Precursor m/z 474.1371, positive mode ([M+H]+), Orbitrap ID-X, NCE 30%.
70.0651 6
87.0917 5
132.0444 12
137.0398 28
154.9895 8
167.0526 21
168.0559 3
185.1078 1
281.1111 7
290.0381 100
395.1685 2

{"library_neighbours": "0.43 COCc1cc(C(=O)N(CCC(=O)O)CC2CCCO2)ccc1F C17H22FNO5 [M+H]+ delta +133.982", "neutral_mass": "473.1306", "formula": "C27H21ClFN3O2", "precursor_ion": "C27H22ClFN3O2+", "fragments": "290.0381 C15H10ClFNO2+; 137.0398 C8H6FO+; 132.0444 C8H6NO+", "class": "Benzene and substituted derivatives / Anilides", "groups": "amide, benzene ring, aryl fluoride, aryl chloride", "smiles": "c12cccn1Cc1ccccc1N(C(=O)c1ccc(NC(=O)c3cc(F)ccc3C)cc1Cl)C2", "name": "Lixivaptan"}
